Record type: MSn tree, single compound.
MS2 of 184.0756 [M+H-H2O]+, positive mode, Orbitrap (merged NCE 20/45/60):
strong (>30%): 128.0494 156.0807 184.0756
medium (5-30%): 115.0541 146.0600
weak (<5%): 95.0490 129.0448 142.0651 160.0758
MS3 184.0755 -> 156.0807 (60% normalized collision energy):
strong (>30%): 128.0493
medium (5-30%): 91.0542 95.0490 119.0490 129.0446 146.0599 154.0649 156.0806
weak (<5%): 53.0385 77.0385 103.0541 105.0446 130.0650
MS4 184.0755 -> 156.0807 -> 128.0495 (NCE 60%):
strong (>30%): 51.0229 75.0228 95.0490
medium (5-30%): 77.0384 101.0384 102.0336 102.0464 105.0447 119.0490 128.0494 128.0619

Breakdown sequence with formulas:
C12H10NO+ -(CO)-> C11H10N+ -(C2H4)-> C9H6N+
Question: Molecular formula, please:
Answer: C12H11NO2
Question: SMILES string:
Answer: O=C(O)CCc1ccc2ccccc2n1
Question: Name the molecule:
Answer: 2-quinolinepropanoic acid
